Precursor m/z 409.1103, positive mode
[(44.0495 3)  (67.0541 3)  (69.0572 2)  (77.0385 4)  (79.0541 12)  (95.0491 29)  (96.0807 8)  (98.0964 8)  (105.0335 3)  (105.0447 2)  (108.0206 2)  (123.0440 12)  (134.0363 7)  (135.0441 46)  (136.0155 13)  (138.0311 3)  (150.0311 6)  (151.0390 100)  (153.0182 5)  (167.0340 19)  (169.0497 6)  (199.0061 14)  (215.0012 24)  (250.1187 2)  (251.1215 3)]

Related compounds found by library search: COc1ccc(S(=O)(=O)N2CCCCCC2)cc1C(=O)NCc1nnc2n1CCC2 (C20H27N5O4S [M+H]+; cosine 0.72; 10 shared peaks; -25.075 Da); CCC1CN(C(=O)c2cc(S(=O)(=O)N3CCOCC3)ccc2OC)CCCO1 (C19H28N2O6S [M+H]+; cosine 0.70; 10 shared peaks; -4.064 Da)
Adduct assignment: [M+NH4]+
Possible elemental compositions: C15H21NO7S2 (+1.4 ppm), C16H20ClF2N3S2 (+2.4 ppm), C16H14FN5O4S (+3.6 ppm); 87 CHNOPSFCl formulas within 5 ppm
Which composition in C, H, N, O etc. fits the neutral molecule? C15H21NO7S2
Precursor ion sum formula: C15H25N2O7S2+
What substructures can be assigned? carboxylic acid; sulfone; methoxy; sulfonamide; benzene ring
Resolved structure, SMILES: c1cc(S(=O)(=O)N2CCCC(S(C)(=O)=O)CC2)cc(C(=O)O)c1OC
Which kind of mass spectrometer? Orbitrap ID-X
Collision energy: NCE 60
